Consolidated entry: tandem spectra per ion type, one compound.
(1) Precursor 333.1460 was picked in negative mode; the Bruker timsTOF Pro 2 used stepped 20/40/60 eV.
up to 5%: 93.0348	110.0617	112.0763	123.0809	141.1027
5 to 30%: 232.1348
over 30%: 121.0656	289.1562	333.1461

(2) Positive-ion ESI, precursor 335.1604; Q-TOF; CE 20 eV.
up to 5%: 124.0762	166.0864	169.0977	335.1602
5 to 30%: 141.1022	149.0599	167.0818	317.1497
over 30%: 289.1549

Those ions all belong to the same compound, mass 334.1533 from 333.1460 as [M-H]-, 334.1531 from 335.1604 as [M+H]+.
1. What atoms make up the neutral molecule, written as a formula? C17H22N2O5
2. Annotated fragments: from the [M-H]- precursor, 289.1562 C16H21N2O3-, 232.1348 C14H18NO2-, 123.0809 C8H11O-, 121.0656 C8H9O-, 93.0348 C6H5O-
3. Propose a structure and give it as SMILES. N1(C(=O)c2occ3c2CCCC3)CC(C(=O)NC)CCC1C(=O)O
